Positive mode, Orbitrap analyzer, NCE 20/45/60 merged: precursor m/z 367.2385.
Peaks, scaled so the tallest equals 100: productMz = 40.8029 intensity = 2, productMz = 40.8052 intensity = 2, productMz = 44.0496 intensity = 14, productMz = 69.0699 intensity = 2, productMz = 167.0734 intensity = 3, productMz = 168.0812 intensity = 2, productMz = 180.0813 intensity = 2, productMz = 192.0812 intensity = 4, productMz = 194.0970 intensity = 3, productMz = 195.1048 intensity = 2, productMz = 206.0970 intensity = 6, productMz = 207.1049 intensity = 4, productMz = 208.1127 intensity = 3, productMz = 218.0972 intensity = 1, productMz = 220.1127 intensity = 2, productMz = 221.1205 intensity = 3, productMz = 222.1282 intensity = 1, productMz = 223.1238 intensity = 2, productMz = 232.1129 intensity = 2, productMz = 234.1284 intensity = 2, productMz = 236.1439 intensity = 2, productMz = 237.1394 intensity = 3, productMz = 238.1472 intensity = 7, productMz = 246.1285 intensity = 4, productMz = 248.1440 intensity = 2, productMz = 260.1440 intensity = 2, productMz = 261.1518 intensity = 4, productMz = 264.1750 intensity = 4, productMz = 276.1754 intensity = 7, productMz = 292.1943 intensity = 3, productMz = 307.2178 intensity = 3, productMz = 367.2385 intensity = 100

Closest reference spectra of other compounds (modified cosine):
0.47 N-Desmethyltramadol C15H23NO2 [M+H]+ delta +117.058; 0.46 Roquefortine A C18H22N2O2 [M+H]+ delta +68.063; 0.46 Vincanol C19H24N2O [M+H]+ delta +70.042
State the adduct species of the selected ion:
[M+H]+
Which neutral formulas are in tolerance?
C23H30N2O2 (+1.4 ppm), C20H31FN2O3 (-1.8 ppm), C20H34ClF3 (+3.0 ppm); 16 CHNOPSFCl formulas within 5 ppm
What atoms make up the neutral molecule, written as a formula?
C23H30N2O2
Identify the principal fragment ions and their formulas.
276.1754 C20H22N+; 238.1472 C16H18N2+; 44.0496 C2H6N+
Natural-product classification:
Alkaloids > Tryptophan alkaloids > Ergot alkaloids
What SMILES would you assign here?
C=CC(C)(C)c1[nH]c2cccc3c2c1CC1C3C(OC(C)=O)C(C)CN1C
What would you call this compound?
Fumigaclavine C
